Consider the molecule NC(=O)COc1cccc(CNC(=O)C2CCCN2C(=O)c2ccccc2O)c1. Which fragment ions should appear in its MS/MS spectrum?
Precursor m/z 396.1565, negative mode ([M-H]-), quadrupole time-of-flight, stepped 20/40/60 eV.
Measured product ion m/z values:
114.057 | 13,
218.130 | 19,
219.114 | 10,
223.066 | 13,
276.135 | 8,
299.104 | 7,
396.157 | 100
Collision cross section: 191.4
